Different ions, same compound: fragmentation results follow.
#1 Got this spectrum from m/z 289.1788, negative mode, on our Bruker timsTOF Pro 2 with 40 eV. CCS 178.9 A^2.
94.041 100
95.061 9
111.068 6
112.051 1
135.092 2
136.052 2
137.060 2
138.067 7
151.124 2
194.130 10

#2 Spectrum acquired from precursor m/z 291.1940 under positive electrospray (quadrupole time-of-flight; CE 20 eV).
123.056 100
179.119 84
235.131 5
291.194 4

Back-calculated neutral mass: 290.1861 from 289.1788 as [M-H]-; 290.1867 from 291.1940 as [M+H]+.
{"formula": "C14H22N6O", "fragments": "from the [M-H]- precursor, 194.130 C10H16N3O-, 138.067 C6H8N3O-, 111.068 C4H7N4-, 95.061 C5H7N2-, 94.041 C4H4N3-", "smiles": "c1(C(C)NC(=O)c2cnn(C(C)(C)C)c2CC)nc[nH]n1"}
